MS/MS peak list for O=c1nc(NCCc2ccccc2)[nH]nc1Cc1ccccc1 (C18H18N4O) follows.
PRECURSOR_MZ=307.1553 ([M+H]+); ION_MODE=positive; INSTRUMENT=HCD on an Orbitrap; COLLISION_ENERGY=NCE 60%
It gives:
105.0695 1.000 "C8H9+"; 103.0538 0.113 "C8H7+"; 95.0488 0.045; 91.0538 0.036 "C7H7+"; 79.0539 0.168 "C6H7+"
